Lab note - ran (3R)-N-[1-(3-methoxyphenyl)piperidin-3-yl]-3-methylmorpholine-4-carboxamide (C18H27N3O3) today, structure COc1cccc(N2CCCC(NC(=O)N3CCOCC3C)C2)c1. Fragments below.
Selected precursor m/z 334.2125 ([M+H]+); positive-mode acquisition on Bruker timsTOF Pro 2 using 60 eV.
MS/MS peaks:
107.0498=57 [C7H7O+]
134.0609=100 [C8H8NO+]
146.0974=34 [C10H12N+]
147.1051=50 [C10H13N+]
160.0768=45 [C10H10NO+]
162.0924=77 [C10H12NO+]
175.0999=48 [C11H13NO+]
190.1239=58 [C12H16NO+]
